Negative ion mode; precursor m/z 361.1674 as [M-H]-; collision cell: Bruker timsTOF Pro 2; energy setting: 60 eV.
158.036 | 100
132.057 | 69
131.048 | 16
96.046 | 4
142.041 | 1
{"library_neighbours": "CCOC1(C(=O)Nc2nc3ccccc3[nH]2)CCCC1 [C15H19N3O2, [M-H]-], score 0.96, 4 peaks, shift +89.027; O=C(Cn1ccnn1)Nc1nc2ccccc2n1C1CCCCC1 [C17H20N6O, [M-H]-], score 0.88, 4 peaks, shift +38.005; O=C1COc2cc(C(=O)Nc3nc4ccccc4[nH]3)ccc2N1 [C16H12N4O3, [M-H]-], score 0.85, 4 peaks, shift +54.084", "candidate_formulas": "C21H22N4O2 (+1.1 ppm), C20H27ClN2O2 (-3.9 ppm), C21H27FO2S (+8.6 ppm); 66 CHNOPSFCl formulas within 10 ppm", "formula": "C21H22N4O2", "fragments": "158.036 C8H4N3O-, 132.057 C7H6N3-, 96.046 C5H6NO-", "rdbe": "13", "smiles": "C1CCC(C(=O)Nc2nc3ccccc3n2C(C)c2ccccc2)NC1=O", "name": "(2R)-6-oxo-N-[1-(1-phenylethyl)-1H-1,3-benzodiazol-2-yl]piperidine-2-carboxamide"}
